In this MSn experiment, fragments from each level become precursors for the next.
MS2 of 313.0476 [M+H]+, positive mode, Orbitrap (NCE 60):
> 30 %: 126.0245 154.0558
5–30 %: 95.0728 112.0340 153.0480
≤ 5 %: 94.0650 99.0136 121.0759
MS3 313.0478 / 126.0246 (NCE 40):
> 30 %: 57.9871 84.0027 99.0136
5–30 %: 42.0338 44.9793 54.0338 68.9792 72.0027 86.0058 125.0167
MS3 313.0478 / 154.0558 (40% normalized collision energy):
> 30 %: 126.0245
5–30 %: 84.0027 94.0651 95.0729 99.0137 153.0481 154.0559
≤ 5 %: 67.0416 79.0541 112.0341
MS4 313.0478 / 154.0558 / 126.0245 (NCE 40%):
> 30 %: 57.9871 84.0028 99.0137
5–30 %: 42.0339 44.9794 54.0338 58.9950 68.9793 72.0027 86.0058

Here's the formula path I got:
C13H14FN2O2S2+, minus C8H8FO2S gives C5H6N2S+
C13H14FN2O2S2+, minus C6H4FO2S gives C7H10N2S+, minus C2H4 gives C5H6N2S+
Question: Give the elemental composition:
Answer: C13H13FN2O2S2
Question: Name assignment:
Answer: 4-fluoro-N-(4,5,6,7-tetrahydro-1,3-benzothiazol-2-yl)benzenesulfonamide
Question: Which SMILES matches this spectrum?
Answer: O=S(=O)(Nc1nc2c(s1)CCCC2)c1ccc(F)cc1
